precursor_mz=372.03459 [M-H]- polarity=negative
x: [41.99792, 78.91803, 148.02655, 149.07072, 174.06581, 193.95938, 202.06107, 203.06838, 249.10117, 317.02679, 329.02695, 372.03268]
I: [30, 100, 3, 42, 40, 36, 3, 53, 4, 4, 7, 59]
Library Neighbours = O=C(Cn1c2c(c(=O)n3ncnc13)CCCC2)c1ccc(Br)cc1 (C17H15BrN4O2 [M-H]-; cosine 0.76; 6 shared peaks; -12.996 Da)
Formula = C17H16BrN3O2
Precursor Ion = C17H15BrN3O2-
Fragments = 203.06838 C10H9N3O2-; 174.06581 C9H8N3O-; 78.91803 Br-
Smiles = Brc1cccc(Cc2c(=O)[nH]n3c(=O)c4c([nH]c23)CCCC4)c1
Instrument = Orbitrap ID-X
Collision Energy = NCE 45%
